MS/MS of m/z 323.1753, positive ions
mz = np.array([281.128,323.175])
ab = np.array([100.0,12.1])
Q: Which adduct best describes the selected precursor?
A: [M+H]+
Q: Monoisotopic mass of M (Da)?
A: 322.1681
Q: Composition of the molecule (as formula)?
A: C20H22N2O2
Q: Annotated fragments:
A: 281.128 C17H17N2O2+
Q: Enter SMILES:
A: CC(C)c1ccc(-c2nc(=O)n(C(C)C)c3ccc(O)cc23)cc1
Q: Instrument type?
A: Orbitrap ID-X
Q: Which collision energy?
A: NCE 30
